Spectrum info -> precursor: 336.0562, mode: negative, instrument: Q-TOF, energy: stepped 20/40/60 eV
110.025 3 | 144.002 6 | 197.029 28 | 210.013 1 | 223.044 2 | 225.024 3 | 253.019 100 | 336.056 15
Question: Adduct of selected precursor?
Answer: [M-H]-
Question: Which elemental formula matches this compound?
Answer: C15H13ClFN3O3
Question: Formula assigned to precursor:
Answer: C15H12ClFN3O3-
Question: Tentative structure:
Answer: Cc1cc(C(=O)NC2CCN(c3ccc(F)c(Cl)c3)C2=O)on1
